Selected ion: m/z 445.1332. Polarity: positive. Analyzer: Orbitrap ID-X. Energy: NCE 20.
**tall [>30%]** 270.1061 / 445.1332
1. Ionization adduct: [M+H]+
2. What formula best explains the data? C24H20N4O3S
3. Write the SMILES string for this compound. Cc1ccc2sc(N(Cc3ccccn3)C(=O)Cn3c(=O)oc4ccccc43)nc2c1C
